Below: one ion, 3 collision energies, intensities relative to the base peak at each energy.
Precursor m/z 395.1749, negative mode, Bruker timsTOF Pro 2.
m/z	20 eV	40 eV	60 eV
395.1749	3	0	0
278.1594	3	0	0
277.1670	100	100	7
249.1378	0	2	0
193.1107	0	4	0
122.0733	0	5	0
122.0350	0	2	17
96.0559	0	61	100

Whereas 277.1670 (C14H21N4O2-) is the most intense fragment under gentle conditions, 96.0559 (C4H6N3-) prevails under harsh ones.
1. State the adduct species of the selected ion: [M-H]-
2. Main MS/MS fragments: 277.1670 C14H21N4O2-; 122.0350 C5H4N3O-; 96.0559 C4H6N3-
3. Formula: C18H28N4O4S
4. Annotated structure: Cc1cc(NC(=O)CN2CCOCC3(CCC3)C2)n(C2CCS(=O)(=O)C2)n1
